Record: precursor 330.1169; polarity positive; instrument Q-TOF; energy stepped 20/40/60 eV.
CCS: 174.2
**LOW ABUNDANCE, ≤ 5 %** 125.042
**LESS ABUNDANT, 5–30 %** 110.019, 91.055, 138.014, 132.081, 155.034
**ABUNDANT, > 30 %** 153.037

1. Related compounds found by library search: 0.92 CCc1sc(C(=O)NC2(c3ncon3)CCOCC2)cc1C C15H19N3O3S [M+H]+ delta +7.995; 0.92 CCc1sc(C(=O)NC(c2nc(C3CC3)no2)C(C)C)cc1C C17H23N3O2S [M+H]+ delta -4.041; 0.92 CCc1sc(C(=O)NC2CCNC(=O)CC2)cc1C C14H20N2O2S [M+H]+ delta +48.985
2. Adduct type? [M+H]+
3. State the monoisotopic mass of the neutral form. 329.1086
4. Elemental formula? C18H19NO3S
5. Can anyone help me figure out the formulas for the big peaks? 153.037 C8H9OS+, 138.014 C7H6OS+, 132.081 C9H10N+, 110.019 C6H6S+, 91.055 C7H7+
6. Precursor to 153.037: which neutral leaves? C10H11NO2
7. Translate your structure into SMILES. CCc1sc(C(=O)N2CCC(C(=O)O)c3ccccc32)cc1C
